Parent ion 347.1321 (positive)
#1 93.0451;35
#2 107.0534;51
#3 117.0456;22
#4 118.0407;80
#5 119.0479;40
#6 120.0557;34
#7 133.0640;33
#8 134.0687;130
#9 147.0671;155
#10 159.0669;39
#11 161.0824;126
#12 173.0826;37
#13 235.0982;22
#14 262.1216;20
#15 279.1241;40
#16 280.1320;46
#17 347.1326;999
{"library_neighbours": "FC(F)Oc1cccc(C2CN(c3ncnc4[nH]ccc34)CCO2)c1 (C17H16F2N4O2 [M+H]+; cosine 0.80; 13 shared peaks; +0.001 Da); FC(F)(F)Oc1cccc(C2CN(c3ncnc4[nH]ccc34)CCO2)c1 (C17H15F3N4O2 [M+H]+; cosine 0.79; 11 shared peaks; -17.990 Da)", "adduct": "[M+H]+", "neutral_mass": "346.1241", "formula": "C17H16F2N4O2", "fragments": "280.1320 C16H16N4O+, 279.1241 C16H15N4O+, 161.0824 C8H9N4+", "groups": "benzene ring; morpholine; pyrimidine", "smiles": "FC(F)Oc1ccc(C2CN(c3ncnc4[nH]ccc34)CCO2)cc1", "instrument": "Bruker timsTOF Pro 2", "collision_energy": "stepped 20/40/60 eV", "ccs": "180.8"}
